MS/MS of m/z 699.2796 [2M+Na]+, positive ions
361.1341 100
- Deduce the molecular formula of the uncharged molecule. C17H20F2N2O3
- Instrument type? Bruker timsTOF Pro 2
- Collision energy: stepped 20/40/60 eV
- CCS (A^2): 244.3
